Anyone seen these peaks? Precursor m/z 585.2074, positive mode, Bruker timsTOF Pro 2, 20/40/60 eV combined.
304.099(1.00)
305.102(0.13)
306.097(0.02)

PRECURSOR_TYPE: [2M+Na]+
Formula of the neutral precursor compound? C14H19NO3S
Q: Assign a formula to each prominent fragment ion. 304.099 C14H19NNaO3S+
